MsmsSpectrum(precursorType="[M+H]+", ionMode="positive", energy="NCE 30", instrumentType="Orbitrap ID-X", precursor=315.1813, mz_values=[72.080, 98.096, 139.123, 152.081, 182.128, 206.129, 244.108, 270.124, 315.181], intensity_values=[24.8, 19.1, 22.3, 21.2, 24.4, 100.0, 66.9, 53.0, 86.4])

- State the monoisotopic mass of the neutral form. 314.1743
- Predicted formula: C17H22N4O2
- What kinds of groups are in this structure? tertiary amine; benzene ring; piperazine; pyrimidine
- Suggested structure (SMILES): CCN1CCN(c2cc(=O)n(-c3cccc(C)c3)c(=O)[nH]2)CC1
